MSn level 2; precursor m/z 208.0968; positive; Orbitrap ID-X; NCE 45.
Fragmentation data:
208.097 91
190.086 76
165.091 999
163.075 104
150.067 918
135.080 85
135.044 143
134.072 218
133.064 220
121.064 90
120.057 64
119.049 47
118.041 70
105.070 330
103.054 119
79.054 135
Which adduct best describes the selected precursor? [M+H]+. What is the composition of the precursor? C11H14NO3+. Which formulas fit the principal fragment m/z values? 165.091 C10H13O2+, 150.067 C9H10O2+, 105.070 C8H9+. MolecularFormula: C11H13NO3. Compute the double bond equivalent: 6. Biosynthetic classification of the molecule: Alkaloids > Pseudoalkaloids > Isoindole alkaloids. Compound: Corydaldine. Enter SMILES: COc1cc2c(cc1OC)C(=O)NCC2.
